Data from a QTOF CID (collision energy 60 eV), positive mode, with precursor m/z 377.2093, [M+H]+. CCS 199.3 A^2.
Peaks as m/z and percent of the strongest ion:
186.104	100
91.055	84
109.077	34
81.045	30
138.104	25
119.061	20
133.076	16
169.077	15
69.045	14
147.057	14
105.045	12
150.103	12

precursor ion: C21H25N6O+
fragments: 186.104 C11H12N3+; 169.077 C11H9N2+; 138.104 C7H12N3+; 133.076 C8H9N2+; 119.061 C7H7N2+; 109.077 C6H9N2+; 91.055 C7H7+; 81.045 C4H5N2+
diagnostic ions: 91.055 = benzyl/tropylium
formula: C21H24N6O
rdbe: 13
groups: lactam; aniline nitrogen; benzene ring; pyrazole; pyrimidine
smiles: CCn1cc(C2NC(=O)CCC2Nc2ccnc(Cc3ccccc3)n2)cn1
